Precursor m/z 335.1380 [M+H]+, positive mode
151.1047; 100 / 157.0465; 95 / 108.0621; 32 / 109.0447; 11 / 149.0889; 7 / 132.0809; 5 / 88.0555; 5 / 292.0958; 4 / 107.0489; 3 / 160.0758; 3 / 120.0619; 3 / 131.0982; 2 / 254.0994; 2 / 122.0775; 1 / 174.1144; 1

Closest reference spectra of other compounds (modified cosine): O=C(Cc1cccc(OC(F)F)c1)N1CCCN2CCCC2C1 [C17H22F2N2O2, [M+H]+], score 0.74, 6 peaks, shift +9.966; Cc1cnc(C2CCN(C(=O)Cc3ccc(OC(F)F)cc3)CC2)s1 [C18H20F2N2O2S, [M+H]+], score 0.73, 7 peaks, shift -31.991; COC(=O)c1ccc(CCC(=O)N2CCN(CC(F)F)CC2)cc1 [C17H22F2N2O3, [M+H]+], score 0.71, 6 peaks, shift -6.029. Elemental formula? C15H18F4N2O2. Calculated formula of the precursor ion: C15H19F4N2O2+. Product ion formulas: 151.1047 C6H13F2N2+, 109.0447 C7H6F+, 108.0621 C4H8F2N+. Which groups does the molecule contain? amide; tertiary amine; benzene ring; piperazine. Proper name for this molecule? 1-[4-(2,2-difluoroethyl)piperazin-1-yl]-2-[3-(difluoromethoxy)phenyl]ethan-1-one. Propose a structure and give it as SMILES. O=C(Cc1cccc(OC(F)F)c1)N1CCN(CC(F)F)CC1. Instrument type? Bruker timsTOF Pro 2. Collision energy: 40 eV. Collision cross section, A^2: 165.2.
